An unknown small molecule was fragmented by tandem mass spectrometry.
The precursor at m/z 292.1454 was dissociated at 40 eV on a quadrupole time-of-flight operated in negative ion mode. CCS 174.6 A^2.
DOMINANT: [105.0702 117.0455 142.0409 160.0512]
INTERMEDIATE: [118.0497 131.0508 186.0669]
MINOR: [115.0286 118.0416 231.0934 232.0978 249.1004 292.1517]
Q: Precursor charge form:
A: [M-H]-
Q: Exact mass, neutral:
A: 293.1528
Q: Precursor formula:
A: C18H18N3O-
Q: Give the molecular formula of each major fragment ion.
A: 186.0669 C10H8N3O-; 160.0512 C8H6N3O-; 142.0409 C8H4N3-; 117.0455 C7H5N2-; 105.0702 C8H9-
Q: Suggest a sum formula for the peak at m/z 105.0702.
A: C8H9-
Q: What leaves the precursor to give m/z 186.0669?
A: C8H10
Q: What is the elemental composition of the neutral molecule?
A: C18H19N3O
Q: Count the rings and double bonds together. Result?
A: 11
Q: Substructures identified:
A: amide; benzene ring; pyrazole
Q: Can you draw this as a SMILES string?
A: c1(C)ccccc1CC(C)NC(=O)c1cccc2cn[nH]c12
